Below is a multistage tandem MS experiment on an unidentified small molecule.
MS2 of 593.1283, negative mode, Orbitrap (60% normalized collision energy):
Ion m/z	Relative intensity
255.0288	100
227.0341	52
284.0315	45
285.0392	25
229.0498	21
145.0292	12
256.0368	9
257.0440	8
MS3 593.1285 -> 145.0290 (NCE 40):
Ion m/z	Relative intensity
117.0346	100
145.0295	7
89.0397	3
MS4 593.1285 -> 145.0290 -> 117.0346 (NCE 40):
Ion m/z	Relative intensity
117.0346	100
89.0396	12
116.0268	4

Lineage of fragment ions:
C30H25O13- -(C21H20O11)-> C9H5O2- -(CO)-> C8H5O-
1. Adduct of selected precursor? [M-H]-
2. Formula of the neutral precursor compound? C30H26O13
3. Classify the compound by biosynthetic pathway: Shikimates and Phenylpropanoids / Flavonoids / Flavonols
4. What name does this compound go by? Tiliroside
5. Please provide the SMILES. O=C(C=Cc1ccc(O)cc1)OCC1OC(Oc2c(-c3ccc(O)cc3)oc3cc(O)cc(O)c3c2=O)C(O)C(O)C1O
6. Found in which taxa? Quercus ilex, Phlomoides spectabilis, Pteridium aquilinum, Platanus orientalis and others
